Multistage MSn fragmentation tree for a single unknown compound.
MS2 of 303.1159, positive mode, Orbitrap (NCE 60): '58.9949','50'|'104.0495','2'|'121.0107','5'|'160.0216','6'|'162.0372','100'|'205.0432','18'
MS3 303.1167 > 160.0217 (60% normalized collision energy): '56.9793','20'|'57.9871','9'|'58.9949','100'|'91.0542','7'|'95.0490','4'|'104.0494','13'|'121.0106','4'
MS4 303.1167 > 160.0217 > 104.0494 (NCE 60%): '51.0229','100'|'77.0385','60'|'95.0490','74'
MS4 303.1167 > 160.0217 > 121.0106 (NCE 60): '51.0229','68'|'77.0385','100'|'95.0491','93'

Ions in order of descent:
C16H19N2O2S+ -(C7H13NO2)-> C9H6NS+ -(C2S)-> C7H6N+
C16H19N2O2S+ -(C7H13NO2)-> C9H6NS+ -(C2HN)-> C7H5S+
Question: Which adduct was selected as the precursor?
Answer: [M+H]+
Question: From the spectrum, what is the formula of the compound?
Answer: C16H18N2O2S
Question: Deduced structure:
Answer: CC1(NC(=O)c2cnc(-c3ccccc3)s2)CCOCC1
